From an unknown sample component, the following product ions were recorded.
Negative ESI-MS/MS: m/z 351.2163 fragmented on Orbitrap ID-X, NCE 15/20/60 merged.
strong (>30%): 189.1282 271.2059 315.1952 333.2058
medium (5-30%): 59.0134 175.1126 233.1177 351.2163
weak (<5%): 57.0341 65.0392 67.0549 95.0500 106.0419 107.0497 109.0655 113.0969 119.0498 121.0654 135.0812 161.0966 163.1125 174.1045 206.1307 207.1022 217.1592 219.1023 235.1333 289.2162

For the [M-H]- case the neutral comes to 351.2163 + 1.0073 = 352.2236 Da.
Formula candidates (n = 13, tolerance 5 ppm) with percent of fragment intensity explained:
C21H33FOS -0.1 ppm, 64%
C18H34F2O2S -3.4 ppm, 58%
C20H32O5 -4.0 ppm, 74%
The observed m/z 233.1177 matches C14H17O3-, which is contained in C20H32O5 and absent from C21H33FOS.
Most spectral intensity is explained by C20H32O5; it sits at -4.0 ppm with RDBE 5.
Proposed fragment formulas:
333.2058 C20H29O4-, loss of water (H2O)
315.1952 C20H27O3-, loss of two waters (H4O2)
271.2059 C19H27O-, loss of CH4O4
233.1177 C14H17O3-, loss of C6H14O2
189.1282 C13H17O-, loss of C7H14O4
175.1126 C12H15O-, loss of C8H16O4
59.0134 C2H3O2-, loss of C18H28O3; acetate or sugar cross-ring ion
Structural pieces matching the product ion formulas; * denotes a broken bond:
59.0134 *CC(=O)O
Spectrum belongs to Prostaglandin E2 (C20H32O5); structure given as C(C=CCCCC(=O)O)C1C(=O)CC(O)C1C=CC(O)CCCCC.
Likely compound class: Eicosanoids
